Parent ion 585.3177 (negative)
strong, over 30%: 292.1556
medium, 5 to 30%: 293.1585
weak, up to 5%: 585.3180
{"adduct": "[2M-H]-", "formula": "C16H23NO4", "instrument": "Bruker timsTOF Pro 2", "collision_energy": "20 eV", "ccs": "238.5"}
